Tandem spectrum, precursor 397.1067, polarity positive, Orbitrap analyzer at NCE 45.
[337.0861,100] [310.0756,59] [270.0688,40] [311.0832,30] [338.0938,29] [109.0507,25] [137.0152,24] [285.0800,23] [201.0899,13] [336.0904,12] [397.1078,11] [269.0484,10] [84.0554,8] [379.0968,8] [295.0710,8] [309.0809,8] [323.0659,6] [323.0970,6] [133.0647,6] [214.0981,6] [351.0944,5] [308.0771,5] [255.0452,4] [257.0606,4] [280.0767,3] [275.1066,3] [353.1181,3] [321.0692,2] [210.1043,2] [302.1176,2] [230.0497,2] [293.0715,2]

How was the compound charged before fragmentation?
[M+H]+
Molecular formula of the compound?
C20H17ClN4O3
What's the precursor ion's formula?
C20H18ClN4O3+
What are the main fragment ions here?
337.0861 C18H14ClN4O+; 310.0756 C17H13ClN3O+; 270.0688 C16H13ClNO+
Write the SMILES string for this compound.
C1(c2ccc(Cl)cc2)=NC(CC(=O)O)c2nnc(C)n2-c2ccc(OC)cc21
Library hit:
I-BET762 carboxylic acid
